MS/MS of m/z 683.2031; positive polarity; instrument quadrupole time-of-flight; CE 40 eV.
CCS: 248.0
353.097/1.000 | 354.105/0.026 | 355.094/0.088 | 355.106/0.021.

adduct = [2M+Na]+
formula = C14H22N2O3S2
precursor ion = C28H44N4NaO6S4+
